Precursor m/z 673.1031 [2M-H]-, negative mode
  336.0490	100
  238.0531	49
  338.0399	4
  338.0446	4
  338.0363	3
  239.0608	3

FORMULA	C14H15N3O3S2
FRAGMENTS	238.0531 C11H12NO3S-
GROUPS	amide, sulfonamide, benzene ring, thiazole
NAME	N-({4-[(1,3-thiazol-2-yl)sulfamoyl]phenyl}methyl)cyclopropanecarboxamide
SMILES	O=C(NCc1ccc(S(=O)(=O)Nc2nccs2)cc1)C1CC1
INSTRUMENT	Bruker timsTOF Pro 2
COLLISION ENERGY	stepped 20/40/60 eV
CCS	291.5
